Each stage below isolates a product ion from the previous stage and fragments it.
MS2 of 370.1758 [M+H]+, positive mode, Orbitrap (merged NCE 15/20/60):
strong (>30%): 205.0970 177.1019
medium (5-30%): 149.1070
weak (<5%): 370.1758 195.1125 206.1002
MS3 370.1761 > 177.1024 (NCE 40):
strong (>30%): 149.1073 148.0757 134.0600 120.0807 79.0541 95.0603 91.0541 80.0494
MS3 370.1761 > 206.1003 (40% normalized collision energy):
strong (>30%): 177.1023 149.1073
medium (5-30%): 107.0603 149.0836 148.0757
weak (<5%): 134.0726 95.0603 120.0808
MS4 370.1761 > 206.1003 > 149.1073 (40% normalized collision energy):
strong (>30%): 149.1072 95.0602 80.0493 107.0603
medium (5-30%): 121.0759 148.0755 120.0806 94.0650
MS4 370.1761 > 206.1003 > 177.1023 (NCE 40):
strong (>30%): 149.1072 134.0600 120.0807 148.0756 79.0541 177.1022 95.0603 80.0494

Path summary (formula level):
C20H24N3O4+ -(C10H11NO3)-> C10H13N2O+
Q: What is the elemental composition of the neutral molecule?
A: C20H23N3O4
Q: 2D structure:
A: O=C(Cn1nc2c(cc1=O)CCCCC2)NC(Cc1ccccc1)C(=O)O
